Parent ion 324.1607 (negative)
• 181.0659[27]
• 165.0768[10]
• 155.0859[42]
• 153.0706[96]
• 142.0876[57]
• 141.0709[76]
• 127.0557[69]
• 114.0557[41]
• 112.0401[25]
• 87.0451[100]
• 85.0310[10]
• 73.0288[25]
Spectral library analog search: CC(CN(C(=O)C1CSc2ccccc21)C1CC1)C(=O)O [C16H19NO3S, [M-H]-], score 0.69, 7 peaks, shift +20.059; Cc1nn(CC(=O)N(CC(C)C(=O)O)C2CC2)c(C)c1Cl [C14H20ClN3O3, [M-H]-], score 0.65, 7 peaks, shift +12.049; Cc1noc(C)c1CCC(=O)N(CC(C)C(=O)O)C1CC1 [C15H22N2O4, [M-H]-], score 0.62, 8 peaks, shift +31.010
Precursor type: [M-H]-
Which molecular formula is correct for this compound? C20H23NO3
Which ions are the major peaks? 153.0706 C12H9-; 142.0876 C7H12NO2-; 141.0709 C11H9-; 127.0557 C10H7-; 87.0451 C4H7O2-
Which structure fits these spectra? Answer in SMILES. CC(CN(C(=O)CCc1ccc2ccccc2c1)C1CC1)C(=O)O
Instrument: Bruker timsTOF Pro 2
CE: 60 eV
Collision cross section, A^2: 182.9
